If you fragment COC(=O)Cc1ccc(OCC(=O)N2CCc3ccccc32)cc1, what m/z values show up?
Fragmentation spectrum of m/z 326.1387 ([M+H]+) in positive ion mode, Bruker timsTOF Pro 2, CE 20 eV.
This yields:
big peaks (above 30% of base peak): 161.085 [C10H11NO+] 326.139 [C19H20NO4+] 132.082 [C9H10N+] 147.045 [C9H7O2+] 266.118 [C17H16NO2+]. mid-size peaks (5-30%): 179.071 [C10H11O3+] 120.082 [C8H10N+] 160.077 [C10H10NO+] 118.066 [C8H8N+] 119.074 [C8H9N+] 119.050 [C8H7O+].
CCS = 186.1
